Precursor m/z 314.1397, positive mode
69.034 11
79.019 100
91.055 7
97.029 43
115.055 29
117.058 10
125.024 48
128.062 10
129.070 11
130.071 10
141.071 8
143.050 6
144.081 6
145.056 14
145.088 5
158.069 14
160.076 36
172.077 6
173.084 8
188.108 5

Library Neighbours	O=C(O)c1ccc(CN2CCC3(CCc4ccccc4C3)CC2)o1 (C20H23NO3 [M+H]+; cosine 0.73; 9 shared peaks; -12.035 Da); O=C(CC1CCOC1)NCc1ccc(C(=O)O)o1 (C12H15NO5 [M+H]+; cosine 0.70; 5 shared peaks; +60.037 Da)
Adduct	[M+H]+
Neutral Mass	313.1314
Formula	C18H19NO4
Fragments	160.076 C10H10NO+; 129.070 C10H9+; 125.024 C6H5O3+; 117.058 C8H7N+; 115.055 C9H7+; 97.029 C5H5O2+; 79.019 C5H3O+; 69.034 C4H5O+
Smiles	COc1ccc2c(c1)C1(CC1)CN(Cc1ccc(C(=O)O)o1)C2
Name	5-({6'-methoxy-2',3'-dihydro-1'H-spiro[cyclopropane-1,4'-isoquinolin]-2'-yl}methyl)furan-2-carboxylic acid
Instrument	Bruker timsTOF Pro 2
Collision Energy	60 eV
Ccs	176.6
